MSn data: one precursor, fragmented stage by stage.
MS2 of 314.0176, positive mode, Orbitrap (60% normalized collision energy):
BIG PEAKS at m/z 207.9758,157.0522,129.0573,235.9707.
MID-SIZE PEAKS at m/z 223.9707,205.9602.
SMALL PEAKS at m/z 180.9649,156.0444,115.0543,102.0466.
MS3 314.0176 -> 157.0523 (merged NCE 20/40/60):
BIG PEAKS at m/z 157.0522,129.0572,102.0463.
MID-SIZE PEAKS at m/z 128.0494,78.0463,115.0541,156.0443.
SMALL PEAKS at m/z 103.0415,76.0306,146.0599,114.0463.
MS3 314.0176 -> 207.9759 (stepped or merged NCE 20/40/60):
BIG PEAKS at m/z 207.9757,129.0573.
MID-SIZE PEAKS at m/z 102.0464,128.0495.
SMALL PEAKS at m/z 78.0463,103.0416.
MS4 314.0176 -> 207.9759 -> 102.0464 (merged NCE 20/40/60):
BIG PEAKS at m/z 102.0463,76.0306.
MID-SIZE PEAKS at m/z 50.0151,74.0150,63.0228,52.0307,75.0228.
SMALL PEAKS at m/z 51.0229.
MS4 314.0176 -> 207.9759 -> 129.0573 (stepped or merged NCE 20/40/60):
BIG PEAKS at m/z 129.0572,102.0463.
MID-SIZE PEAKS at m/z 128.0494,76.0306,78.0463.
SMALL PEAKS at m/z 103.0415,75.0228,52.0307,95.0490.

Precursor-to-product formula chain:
C16H13BrNO+ -(C6H6Br)-> C10H7NO+
C16H13BrNO+ -(C7H6O)-> C9H7BrN+ -(Br)-> C9H7N+
Question: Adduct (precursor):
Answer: [M+H]+
Question: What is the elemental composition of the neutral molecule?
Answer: C16H12BrNO
Question: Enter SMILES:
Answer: c1c(Cc2ccccc2)c(=O)[nH]c2ccc(Br)cc12
